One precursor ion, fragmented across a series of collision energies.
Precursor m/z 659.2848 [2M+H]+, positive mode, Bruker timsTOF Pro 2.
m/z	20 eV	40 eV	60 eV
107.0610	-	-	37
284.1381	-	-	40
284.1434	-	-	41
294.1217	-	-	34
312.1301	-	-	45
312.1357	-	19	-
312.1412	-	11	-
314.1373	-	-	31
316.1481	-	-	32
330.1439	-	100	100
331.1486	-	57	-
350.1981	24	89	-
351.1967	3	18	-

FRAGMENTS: 330.1439 C17H20N3O4+, 312.1357 C17H18N3O3+, 294.1217 C17H16N3O2+, 284.1381 C16H18N3O2+, 107.0610 C6H7N2+
FORMULA: C17H19N3O4
SMILES: c1(N2CCCC(NC(=O)c3oc(CO)cc3C)C2=O)cccnc1
